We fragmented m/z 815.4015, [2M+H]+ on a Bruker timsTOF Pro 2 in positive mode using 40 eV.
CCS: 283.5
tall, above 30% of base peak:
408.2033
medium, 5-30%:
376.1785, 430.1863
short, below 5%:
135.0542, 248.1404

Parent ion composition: C44H51N10O6+
Top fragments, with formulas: 408.2033 C22H26N5O3+; 376.1785 C21H22N5O2+
m/z 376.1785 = C21H22N5O2+
Which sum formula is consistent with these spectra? C22H25N5O3
What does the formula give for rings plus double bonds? 13
Molecular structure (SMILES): COC1(c2nc(Cc3ccccc3)no2)CCN(C(=O)c2n[nH]c3c2CCC3)CC1
